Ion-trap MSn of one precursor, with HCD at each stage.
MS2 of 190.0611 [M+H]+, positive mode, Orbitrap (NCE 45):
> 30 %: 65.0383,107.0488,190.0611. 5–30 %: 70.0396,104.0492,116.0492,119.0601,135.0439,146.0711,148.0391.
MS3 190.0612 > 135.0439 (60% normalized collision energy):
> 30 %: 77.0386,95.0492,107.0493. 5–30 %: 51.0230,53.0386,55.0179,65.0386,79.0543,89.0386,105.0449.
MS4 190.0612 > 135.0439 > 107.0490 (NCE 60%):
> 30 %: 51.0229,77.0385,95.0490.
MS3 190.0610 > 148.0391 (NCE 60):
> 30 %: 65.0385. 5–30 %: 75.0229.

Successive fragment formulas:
C9H8N3O2+ -(CHN3)-> C8H7O2+ -(CO)-> C7H7O+
C9H8N3O2+ -(CH2N2)-> C8H6NO2+
- Best-fit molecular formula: C9H7N3O2
- Proposed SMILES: O=C(O)c1ccc(-n2cnnc2)cc1
